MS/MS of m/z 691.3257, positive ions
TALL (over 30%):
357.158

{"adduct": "[2M+Na]+", "formula": "C21H22N2O2", "instrument": "Bruker timsTOF Pro 2", "collision_energy": "20 eV", "ccs": "270.0"}
